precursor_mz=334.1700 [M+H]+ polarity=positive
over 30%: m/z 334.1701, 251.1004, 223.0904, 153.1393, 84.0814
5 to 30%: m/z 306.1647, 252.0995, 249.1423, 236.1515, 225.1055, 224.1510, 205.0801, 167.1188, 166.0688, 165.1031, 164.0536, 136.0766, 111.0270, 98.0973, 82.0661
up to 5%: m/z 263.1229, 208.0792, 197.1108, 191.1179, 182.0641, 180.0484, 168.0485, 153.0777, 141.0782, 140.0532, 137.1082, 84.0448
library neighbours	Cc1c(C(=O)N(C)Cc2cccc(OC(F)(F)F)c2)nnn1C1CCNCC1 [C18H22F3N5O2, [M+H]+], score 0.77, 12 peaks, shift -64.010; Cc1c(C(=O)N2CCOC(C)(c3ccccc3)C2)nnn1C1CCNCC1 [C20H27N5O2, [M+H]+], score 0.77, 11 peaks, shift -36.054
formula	C16H23N5OS
fragments	236.1515 C11H18N5O+, 224.1510 C10H18N5O+, 153.0777 C6H9N4O+, 141.0782 C5H9N4O+, 111.0270 C6H7S+, 84.0814 C5H10N+, 84.0448 C4H6NO+, 82.0661 C5H8N+
diagnostic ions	84.0814 = tetrahydropyridinium (piperidine type)
smiles	Cc1c(C(=O)N(C)CCc2cccs2)nnn1C1CCNCC1
name	N,5-dimethyl-1-(piperidin-4-yl)-N-[2-(thiophen-2-yl)ethyl]-1H-1,2,3-triazole-4-carboxamide
instrument	Bruker timsTOF Pro 2
collision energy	20 eV
ccs	180.6
